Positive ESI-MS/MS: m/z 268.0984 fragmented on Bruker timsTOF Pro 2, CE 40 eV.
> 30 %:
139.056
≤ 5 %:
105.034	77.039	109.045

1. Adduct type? [M+H]+
2. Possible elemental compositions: C13H14FNO4 (+1.6 ppm), C9H13N7OS (+3.3 ppm), C14H10FN5 (-3.4 ppm); 20 CHNOPSFCl formulas within 10 ppm
3. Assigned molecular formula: C13H14FNO4
4. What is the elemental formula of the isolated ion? C13H15FNO4+
5. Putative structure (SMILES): COc1ccc(CC(=O)NC2(C(=O)O)CC2)cc1F
